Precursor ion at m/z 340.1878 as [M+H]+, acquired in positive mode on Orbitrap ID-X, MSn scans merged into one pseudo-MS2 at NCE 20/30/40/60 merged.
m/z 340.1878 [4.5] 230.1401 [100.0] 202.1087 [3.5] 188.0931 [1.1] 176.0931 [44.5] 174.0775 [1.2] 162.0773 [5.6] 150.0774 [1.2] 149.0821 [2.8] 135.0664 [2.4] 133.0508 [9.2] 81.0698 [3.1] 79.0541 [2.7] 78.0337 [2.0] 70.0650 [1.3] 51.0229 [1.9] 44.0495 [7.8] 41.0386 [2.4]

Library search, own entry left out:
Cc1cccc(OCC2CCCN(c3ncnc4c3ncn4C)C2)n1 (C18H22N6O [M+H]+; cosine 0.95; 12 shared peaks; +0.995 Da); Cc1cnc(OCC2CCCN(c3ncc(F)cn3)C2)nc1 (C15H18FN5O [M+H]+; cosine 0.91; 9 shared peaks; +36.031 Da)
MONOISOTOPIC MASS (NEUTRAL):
339.1808
Proposed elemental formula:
C17H21N7O
Formula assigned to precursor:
C17H22N7O+
Calculate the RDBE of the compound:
11
Connectivity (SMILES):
Cc1cnc(OCC2CCCN(c3ncnc4c3cnn4C)C2)nc1
